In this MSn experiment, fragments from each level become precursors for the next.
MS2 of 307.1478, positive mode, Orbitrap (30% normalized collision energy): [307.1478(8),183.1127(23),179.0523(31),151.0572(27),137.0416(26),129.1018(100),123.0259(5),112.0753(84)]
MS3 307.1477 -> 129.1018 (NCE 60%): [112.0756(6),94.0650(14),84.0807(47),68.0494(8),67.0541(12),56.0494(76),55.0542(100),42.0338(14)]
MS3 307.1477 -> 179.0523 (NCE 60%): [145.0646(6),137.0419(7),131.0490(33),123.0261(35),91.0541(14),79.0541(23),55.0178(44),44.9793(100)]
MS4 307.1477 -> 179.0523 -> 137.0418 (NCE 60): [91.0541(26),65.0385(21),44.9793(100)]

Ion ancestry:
C16H23N2O2S+ -(C10H10OS)-> C6H13N2O+
C16H23N2O2S+ -(C6H12N2O)-> C10H11OS+ -(C2H2O)-> C8H9S+
So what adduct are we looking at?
[M+H]+
What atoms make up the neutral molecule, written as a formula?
C16H22N2O2S
Can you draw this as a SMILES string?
Cc1ccc(SCCC(=O)N2CCC(C(N)=O)CC2)cc1
